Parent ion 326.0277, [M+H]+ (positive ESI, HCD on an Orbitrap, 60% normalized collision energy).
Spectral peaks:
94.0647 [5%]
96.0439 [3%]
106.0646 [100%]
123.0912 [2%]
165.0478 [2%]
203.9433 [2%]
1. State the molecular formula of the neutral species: C14H13Cl2N3S
2. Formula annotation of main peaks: 106.0646 C7H8N+, 94.0647 C6H8N+
3. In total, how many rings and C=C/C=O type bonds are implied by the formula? 9
4. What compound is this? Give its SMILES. S=C(NCCc1ccccn1)Nc1ccc(Cl)c(Cl)c1
